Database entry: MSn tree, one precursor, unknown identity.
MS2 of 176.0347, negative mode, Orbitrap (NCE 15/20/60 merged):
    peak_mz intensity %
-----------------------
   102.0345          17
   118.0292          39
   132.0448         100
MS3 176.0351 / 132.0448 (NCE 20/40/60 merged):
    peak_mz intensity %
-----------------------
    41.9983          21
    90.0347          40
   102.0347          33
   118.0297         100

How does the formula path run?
C9H6NO3-, minus CO2 gives C8H6NO-
adduct	[M-H]-
formula	C9H7NO3
smiles	O=C(O)Cc1noc2ccccc12
